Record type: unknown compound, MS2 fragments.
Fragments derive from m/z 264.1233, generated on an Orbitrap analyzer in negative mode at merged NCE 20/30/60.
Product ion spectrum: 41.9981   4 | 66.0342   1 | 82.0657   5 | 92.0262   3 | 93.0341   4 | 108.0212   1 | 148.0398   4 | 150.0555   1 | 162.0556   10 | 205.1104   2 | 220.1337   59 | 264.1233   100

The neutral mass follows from [M-H]- as 264.1233 + 1.0073 = 265.1306 Da.
How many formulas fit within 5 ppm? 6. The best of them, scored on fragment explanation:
C9H20ClN5O2 +0.1 ppm, 12%
C8H20N5O3P +0.8 ppm, 31%
C12H21F2NOS -2.3 ppm, 17%
C7H16FN7O3 +2.7 ppm, 37%
C14H19NO4 -3.1 ppm, 99%
We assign C14H19NO4, which fits the MS/MS peaks best (-3.1 ppm; RDBE = 6).
Interpretation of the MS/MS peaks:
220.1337 C13H18NO2-, loss of carbon dioxide (CO2)
162.0556 C9H8NO2-, loss of C5H10O2
148.0398 C8H6NO2-, loss of C6H12O2
93.0341 C6H5O-, loss of C8H13NO3
82.0657 C5H8N-, loss of C9H10O4
41.9981 CNO-, loss of C13H18O3; cyanate
Class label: Amino acids, peptides, and analogues
Note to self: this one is COc1ccc(C(=O)NC(CC(C)C)C(=O)O)cc1, C14H19NO4.
This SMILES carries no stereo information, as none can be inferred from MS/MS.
